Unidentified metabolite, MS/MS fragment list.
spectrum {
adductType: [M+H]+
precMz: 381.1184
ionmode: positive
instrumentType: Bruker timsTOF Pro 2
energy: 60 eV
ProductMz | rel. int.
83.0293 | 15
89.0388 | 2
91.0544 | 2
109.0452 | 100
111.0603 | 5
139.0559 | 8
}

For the [M+H]+ case the neutral comes to 381.1184 - 1.0073 = 380.1111 Da.
formula_candidates=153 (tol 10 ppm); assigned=C19H19ClF2N2O2; error=+2.1 ppm; rdbe=10
Subformula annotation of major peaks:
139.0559 C8H8FO+, loss of C11H12ClFN2O
111.0603 C7H8F+, loss of C12H12ClFN2O2
109.0452 C7H6F+, loss of C12H14ClFN2O2; fluorobenzyl
83.0293 C5H4F+, loss of C14H16ClFN2O2
Annotation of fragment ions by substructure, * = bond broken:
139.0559 *Cc1cc(F)ccc1OC
111.0603 *Cc1cc(F)ccc1*
109.0452 *Cc1cc(F)ccc1*
Confirmed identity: 1-(4-chloro-2-fluorobenzoyl)-4-[(5-fluoro-2-methoxyphenyl)methyl]piperazine, C19H19ClF2N2O2, COc1ccc(F)cc1CN1CCN(C(=O)c2ccc(Cl)cc2F)CC1
